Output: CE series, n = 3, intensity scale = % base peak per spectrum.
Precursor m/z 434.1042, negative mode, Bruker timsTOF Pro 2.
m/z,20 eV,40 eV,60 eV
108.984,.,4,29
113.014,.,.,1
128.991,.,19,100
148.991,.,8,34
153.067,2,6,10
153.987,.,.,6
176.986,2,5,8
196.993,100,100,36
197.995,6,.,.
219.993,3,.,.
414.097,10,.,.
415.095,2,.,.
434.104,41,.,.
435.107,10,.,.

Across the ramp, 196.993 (C8H3ClFN2O-) is the base peak at the low end and 128.991 (C6H3ClF-) at the high end.
Question: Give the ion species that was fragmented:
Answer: [M-H]-
Question: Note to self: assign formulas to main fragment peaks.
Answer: 196.993 C8H3ClFN2O-, 148.991 C7H2ClN2-, 128.991 C6H3ClF-, 108.984 C6H2Cl-
Question: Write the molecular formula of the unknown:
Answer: C19H19ClFN5O4
Question: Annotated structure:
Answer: O=C(CCN1C(=O)NC2(CCCC2)C1=O)NCc1noc(-c2ccc(Cl)cc2F)n1
